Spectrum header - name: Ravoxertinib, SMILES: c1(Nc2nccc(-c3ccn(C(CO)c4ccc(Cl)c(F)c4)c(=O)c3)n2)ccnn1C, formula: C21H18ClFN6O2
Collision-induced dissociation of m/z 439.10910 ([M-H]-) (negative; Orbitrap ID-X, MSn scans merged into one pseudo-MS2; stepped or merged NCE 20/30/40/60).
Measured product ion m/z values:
67.02990=4 C3H3N2-
118.02966=3 C7H4NO-
121.05175=20
237.08855=4 C12H9N6-
238.07256=5 C12H8N5O-
239.09305=3
265.08327=28 C13H9N6O-
266.09134=5
266.09711=3
266.10348=13 C14H12N5O-
267.09893=2 C13H11N6O-
366.09112=6
379.08631=21 C19H13ClFN6-
409.09699=19 C20H15ClFN6O-
421.09718=73 C21H15ClFN6O-
439.10796=100 C21H17ClFN6O2-
